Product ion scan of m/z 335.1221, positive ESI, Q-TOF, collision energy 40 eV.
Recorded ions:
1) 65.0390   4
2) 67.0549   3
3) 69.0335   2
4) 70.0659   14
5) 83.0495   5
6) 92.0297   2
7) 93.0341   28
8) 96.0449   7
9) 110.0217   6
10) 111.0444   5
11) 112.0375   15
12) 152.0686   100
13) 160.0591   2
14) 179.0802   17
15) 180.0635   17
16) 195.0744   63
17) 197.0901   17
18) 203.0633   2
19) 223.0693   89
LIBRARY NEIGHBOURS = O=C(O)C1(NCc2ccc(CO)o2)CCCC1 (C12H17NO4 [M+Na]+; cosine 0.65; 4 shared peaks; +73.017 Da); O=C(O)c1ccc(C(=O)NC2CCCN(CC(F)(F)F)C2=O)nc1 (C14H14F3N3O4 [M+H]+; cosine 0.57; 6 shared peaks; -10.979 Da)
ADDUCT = [M+H]+
NEUTRAL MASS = 334.1140
CANDIDATE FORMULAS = C10H23ClN2O8 (+1.6 ppm), C9H21ClF2N6OS (-1.8 ppm), C14H17F3N2O4 (+2.3 ppm), C8H18F3N6O3P (+5.4 ppm), C9H16ClFN10O (-9.8 ppm); 76 CHNOPSFCl formulas within 10 ppm
FORMULA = C14H17F3N2O4
FRAGMENTS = 223.0693 C8H10F3N2O2+, 197.0901 C7H12F3N2O+, 195.0744 C7H10F3N2O+, 180.0635 C7H9F3NO+, 179.0802 C7H10F3N2+, 152.0686 C6H9F3N+, 112.0375 C3H5F3N+, 70.0659 C4H8N+
SMILES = O=C1C(NC(=O)C2(C(=O)O)CC=CC2)CCCN1CC(F)(F)F
NAME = 1-{[2-oxo-1-(2,2,2-trifluoroethyl)piperidin-3-yl]carbamoyl}cyclopent-3-ene-1-carboxylic acid
